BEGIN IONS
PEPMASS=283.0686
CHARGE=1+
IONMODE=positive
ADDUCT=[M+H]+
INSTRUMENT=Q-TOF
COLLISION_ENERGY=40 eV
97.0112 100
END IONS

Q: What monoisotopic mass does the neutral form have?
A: 282.0609
Q: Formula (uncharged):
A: C11H14N4OS2
Q: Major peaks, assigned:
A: 97.0112 C5H5S+
Q: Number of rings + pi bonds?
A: 7
Q: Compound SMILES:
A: c1csc(Cn2nnnc2SCC2CCCO2)c1
